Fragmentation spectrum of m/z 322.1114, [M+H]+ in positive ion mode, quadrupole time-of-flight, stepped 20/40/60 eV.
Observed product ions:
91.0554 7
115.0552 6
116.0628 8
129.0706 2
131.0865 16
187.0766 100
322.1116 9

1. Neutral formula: C16H19NO4S
2. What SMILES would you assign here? Cc1ccc(C)c2c(C)c(C(=O)N3CC(S(C)(=O)=O)C3)oc12
